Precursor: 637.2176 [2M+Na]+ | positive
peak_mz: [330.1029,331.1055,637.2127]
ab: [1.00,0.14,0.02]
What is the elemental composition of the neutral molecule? C15H15F2N3O2. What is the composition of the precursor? C30H30F4N6NaO4+. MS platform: Bruker timsTOF Pro 2. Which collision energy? 20 eV. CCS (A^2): 225.4.
